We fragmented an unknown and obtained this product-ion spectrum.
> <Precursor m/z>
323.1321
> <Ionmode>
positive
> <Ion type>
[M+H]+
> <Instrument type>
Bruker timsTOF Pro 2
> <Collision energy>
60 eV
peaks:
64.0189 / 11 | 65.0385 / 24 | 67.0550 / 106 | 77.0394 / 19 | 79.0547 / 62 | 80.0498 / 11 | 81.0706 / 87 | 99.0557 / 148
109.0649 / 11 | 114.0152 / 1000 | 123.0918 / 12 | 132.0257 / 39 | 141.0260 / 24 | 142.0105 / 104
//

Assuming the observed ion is [M+H]+, M is 323.1321 - 1.0073 = 322.1248 Da.
Elemental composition C15H16F2N4O2 (+2.1 ppm, RDBE 9), picked from 51 formulas within 10 ppm.
Fragment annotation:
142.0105 C6H2F2NO+, loss of C9H15N3O
114.0152 C5H2F2N+, loss of C10H15N3O2
99.0557 C4H7N2O+, loss of C11H10F2N2O
81.0706 C6H9+, loss of C9H8F2N4O2
67.0550 C5H7+, loss of C10H10F2N4O2
The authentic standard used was 3,5-difluoro-N-[(1S,3R)-3-[(5-methyl-1,3,4-oxadiazol-2-yl)methyl]cyclopentyl]pyridine-2-carboxamide, C15H16F2N4O2, SMILES Cc1nnc(CC2CCC(NC(=O)c3ncc(F)cc3F)C2)o1.
